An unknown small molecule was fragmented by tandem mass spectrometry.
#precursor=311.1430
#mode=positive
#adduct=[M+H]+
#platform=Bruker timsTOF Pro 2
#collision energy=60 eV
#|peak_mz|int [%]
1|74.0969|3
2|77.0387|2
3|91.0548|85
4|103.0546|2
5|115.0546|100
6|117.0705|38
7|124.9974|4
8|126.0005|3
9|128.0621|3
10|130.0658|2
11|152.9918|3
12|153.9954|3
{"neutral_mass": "310.1351", "precursor_ion": "C15H23N2O3S+", "fragments": "117.0705 C9H9+; 115.0546 C9H7+; 91.0548 C7H7+", "diagnostic_ions": "91.0548 = benzyl/tropylium", "formula": "C15H22N2O3S", "rdbe": "6", "groups": "amide, sulfonamide, benzene ring", "smiles": "CCN(CC)S(=O)(=O)CC(=O)NCC1Cc2ccccc21"}
